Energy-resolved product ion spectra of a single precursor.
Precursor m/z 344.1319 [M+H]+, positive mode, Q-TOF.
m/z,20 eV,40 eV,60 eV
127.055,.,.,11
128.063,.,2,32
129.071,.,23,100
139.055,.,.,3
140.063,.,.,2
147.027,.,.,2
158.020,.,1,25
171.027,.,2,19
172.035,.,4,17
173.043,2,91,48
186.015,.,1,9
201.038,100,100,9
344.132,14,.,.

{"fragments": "201.038 C12H9OS+; 173.043 C11H9S+; 172.035 C11H8S+; 171.027 C11H7S+; 158.020 C10H6S+", "formula": "C19H21NO3S", "smiles": "COC(=O)C1CCN(C(=O)c2sccc2-c2ccc(C)cc2)CC1"}
